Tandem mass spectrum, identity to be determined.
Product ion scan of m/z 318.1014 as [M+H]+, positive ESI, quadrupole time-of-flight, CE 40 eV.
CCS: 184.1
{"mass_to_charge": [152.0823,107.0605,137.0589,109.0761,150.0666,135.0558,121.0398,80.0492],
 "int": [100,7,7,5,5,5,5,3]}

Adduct [M+H]+ -> M = 318.1014 - 1.0073 = 317.0941 Da
formula_candidates=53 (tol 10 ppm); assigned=C16H16ClN3O2; error=+3.2 ppm; rdbe=10
So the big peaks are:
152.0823 C7H10N3O+, loss of C9H7ClO
150.0666 C7H8N3O+, loss of C9H9ClO
135.0558 C7H7N2O+, loss of C9H10ClNO
109.0761 C6H9N2+, loss of C10H8ClNO2
107.0605 C6H7N2+, loss of C10H10ClNO2
For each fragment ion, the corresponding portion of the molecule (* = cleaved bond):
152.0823 *NC(=O)c1ccnc(NC)c1
150.0666 *NC(=O)c1ccnc(NC)c1
135.0558 *C(=O)c1ccnc(NC)c1
109.0761 *c1ccnc(NC)c1
Confirmed: c1(Cl)cccc2c1OCCC2NC(=O)c1ccnc(NC)c1 (C16H16ClN3O2).
